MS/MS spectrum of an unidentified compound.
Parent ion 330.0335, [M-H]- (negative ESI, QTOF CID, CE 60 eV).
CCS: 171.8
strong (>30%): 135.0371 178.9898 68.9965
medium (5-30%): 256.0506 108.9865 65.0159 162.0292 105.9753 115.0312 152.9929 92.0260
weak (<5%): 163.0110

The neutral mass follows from [M-H]- as 330.0335 + 1.0073 = 331.0408 Da.
At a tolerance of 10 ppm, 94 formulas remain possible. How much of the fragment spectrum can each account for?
C10H13N5O4S2 -0.4 ppm, 100%
C13H9F4N3OS +1.6 ppm, 100%
C10H8ClF2N7O2 +3.5 ppm, 100%
C9H8F2N7O3P +4.1 ppm, 100%
C12H14ClN3O4S +4.3 ppm, 100%
Both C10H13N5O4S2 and C13H9F4N3OS rationalize the MS/MS pattern to the same extent, and the correct formula is C13H9F4N3OS (+1.6 ppm, RDBE 9).
Taking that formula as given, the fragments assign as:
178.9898 C5H2F3N2S-, loss of C8H6FNO
152.9929 C6H2FN2S-, loss of C7H6F3NO
108.9865 C4HN2S-, loss of C9H7F4NO
105.9753 C5NS-, loss of C8H8F4N2O
68.9965 CF3-, loss of C12H8FN3OS
Likely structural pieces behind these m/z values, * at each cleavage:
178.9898 *Sc1nccc(C(F)(F)F)n1
108.9865 *Sc1nccc(*)n1
68.9965 *C(F)(F)F
The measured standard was N-(3-fluorophenyl)-2-{[4-(trifluoromethyl)pyrimidin-2-yl]sulfanyl}acetamide (C13H9F4N3OS), SMILES O=C(CSc1nccc(C(F)(F)F)n1)Nc1cccc(F)c1.
